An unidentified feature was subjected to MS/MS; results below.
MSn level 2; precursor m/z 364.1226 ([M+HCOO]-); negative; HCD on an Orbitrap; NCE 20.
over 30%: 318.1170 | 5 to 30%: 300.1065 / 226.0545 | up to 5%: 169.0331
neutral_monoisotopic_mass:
319.1242
Annotate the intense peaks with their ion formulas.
318.1170 C17H20NO3S-; 300.1065 C17H18NO2S-; 226.0545 C10H12NO3S-
What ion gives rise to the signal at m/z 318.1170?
C17H20NO3S-
Which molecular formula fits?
C17H21NO3S
functional_groups:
alcohol; sulfonamide; benzene ring
Suggested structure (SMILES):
Cc1cccc(CS(=O)(=O)NCC(O)Cc2ccccc2)c1
